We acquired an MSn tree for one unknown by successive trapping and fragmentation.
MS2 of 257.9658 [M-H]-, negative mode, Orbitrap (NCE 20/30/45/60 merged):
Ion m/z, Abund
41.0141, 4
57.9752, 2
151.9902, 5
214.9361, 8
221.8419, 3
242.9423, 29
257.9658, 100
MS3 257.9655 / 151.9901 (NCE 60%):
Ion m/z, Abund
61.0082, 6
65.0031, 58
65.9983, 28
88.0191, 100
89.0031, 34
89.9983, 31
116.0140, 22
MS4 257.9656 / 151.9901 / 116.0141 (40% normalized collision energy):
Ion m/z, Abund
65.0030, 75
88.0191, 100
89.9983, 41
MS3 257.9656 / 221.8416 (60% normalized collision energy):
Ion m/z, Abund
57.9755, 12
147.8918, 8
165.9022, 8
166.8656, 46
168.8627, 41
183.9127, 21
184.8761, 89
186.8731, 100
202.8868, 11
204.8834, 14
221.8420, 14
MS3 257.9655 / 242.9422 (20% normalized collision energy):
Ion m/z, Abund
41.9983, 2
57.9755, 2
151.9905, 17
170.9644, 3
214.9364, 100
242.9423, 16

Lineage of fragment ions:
C9H6Cl2N3S-, minus CH3 gives C8H3Cl2N3S-
State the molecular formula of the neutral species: C9H7Cl2N3S. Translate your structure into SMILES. CSc1n[nH]c(-c2ccc(Cl)cc2Cl)n1.
